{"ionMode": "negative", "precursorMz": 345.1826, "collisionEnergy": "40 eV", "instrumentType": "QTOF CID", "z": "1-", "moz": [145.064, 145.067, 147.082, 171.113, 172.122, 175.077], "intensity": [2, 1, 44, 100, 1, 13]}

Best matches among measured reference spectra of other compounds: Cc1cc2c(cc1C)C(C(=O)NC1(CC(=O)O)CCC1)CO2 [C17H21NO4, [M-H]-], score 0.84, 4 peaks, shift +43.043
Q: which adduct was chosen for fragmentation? [M-H]-
Possible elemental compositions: C19H26N2O4 (+1.8 ppm), C18H31ClO4 (-3.5 ppm), C14H27ClN6O2 (+4.3 ppm), C16H30N2O4S (-7.9 ppm), C24H26O2 (-9.8 ppm); 38 CHNOPSFCl formulas within 10 ppm
Molecular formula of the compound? C19H26N2O4
Annotate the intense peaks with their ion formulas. 175.077 C11H11O2-, 171.113 C8H15N2O2-, 147.082 C10H11O-
Which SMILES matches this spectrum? Cc1cc2c(cc1C)C(C(=O)N1CCC(N(C)CC(=O)O)CC1)CO2
